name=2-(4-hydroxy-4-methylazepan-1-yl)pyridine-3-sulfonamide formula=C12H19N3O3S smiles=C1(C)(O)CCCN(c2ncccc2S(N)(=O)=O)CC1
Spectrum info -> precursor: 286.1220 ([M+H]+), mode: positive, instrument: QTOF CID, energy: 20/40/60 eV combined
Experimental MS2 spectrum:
**above 30% of base peak** 268.1118	95.0862
**5-30%** 251.0853	78.0342	200.0479	107.0613	286.1223	186.0342	93.0454	81.0703	67.0546	98.0065
